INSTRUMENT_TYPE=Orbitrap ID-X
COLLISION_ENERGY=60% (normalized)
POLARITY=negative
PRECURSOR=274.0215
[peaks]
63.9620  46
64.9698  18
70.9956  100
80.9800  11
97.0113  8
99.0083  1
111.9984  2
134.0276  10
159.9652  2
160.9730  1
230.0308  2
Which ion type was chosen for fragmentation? [M-H]-
Deduce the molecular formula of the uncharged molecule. C10H13NO4S2
Note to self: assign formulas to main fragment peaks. 80.9800 C4HS-, 64.9698 HO2S-, 63.9620 O2S-
Notes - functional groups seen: carboxylic acid, sulfonamide, pyrrolidine, thiophene
SMILES: Cc1cc(S(=O)(=O)N2CCCC2)sc1C(=O)O
